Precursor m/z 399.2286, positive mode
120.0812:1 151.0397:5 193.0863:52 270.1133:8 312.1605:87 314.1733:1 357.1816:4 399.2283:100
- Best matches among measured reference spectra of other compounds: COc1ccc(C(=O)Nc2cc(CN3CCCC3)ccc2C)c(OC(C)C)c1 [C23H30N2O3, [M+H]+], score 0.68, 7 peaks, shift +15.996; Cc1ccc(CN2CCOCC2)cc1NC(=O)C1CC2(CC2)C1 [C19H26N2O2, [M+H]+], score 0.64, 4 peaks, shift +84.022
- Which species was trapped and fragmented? [M+H]+
- Monoisotopic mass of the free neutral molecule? 398.2206
- Formula: C23H30N2O4
- Peak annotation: 312.1605 C19H22NO3+, 270.1133 C16H16NO3+, 193.0863 C11H13O3+
- Resolved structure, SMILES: COc1ccc(C(=O)Nc2cc(CN3CCOCC3)ccc2C)c(OC(C)C)c1
- What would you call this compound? 4-methoxy-N-{2-methyl-5-[(morpholin-4-yl)methyl]phenyl}-2-(propan-2-yloxy)benzamide
- Instrument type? Bruker timsTOF Pro 2
- Energy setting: 20 eV
- Collision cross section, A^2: 203.1
